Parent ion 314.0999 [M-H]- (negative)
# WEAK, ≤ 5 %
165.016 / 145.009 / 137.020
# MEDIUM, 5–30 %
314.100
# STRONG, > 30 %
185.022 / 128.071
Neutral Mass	315.1082
Candidate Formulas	C13H18F5NS (-2.7 ppm), C15H16F3NO3 (-3.3 ppm), C11H12F3N7O (+5.2 ppm), C11H26NO3PS2 (-6.3 ppm), C16H14F5N (+8.0 ppm); 49 CHNOPSFCl formulas within 10 ppm
Formula	C15H16F3NO3
Precursor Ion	C15H15F3NO3-
Fragments	185.022 C9H4F3O-; 128.071 C6H10NO2-
Smiles	C1CC(C(=O)O)CCN1C(=O)Cc1ccc(C(F)(F)F)cc1
Instrument	Bruker timsTOF Pro 2
Collision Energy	stepped 20/40/60 eV
Ccs	199.3
